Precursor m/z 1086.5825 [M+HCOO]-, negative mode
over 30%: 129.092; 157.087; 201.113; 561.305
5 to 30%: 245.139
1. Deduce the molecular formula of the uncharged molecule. C53H87NO19
2. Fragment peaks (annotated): 245.139 C12H21O5-, 201.113 C10H17O4-, 157.087 C8H13O3-, 129.092 C7H13O2-
3. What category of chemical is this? Carbohydrates and carbohydrate conjugates
4. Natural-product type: Polyketides > Macrolides > Tylosins
5. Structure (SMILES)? C1C(C)C(=O)C=CC(C)=CC(COC2OC(C)C(O)C(OC)C2OC)C(CC)OC(=O)CC(OC(C)=O)C(C)C(OC2OC(C)C(OC3CC(C)(O)C(OC(=O)CC(C)C)C(C)O3)C(N(C)C)C2O)C1CC=O
6. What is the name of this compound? Tylvalosin
7. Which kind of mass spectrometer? Orbitrap ID-X
8. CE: stepped or merged NCE 15/20/60
